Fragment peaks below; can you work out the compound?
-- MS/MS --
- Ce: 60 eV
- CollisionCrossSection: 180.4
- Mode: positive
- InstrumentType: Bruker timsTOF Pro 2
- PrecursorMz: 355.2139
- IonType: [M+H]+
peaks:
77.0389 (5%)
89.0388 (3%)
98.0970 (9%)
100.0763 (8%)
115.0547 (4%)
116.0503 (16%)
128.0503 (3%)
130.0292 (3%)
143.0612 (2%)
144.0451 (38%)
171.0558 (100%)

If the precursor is [M+H]+, then M = 355.2139 - 1.0073 = 354.2066 Da.
For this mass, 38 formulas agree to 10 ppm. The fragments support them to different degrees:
C20H26N4O2 +3.0 ppm, 100%
C10H24F2N10O2 +4.1 ppm, 61%
C12H30N6O4S +4.8 ppm, 61%
C14H31FN4O3S -9.8 ppm, 61%
Fragment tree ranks C20H26N4O2 first (+3.0 ppm, RDBE 10).
Fragment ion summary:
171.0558 C10H7N2O+, loss of C10H20N2O
100.0763 C5H10NO+, loss of C15H17N3O; methylene-morpholinium
98.0970 C6H12N+, loss of C14H15N3O2
77.0389 C6H5+, loss of C14H22N4O2; phenyl
Fragmentation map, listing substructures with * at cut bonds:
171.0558 *C(=O)c1c[nH]nc1-c1ccccc1
100.0763 *CN1CCOCC1
98.0970 *CC1CCCN(*)C1
77.0389 *c1ccccc1
Record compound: 4-{[1-(3-phenyl-1H-pyrazole-4-carbonyl)piperidin-3-yl]methyl}morpholine [C20H26N4O2] O=C(c1c[nH]nc1-c1ccccc1)N1CCCC(CN2CCOCC2)C1
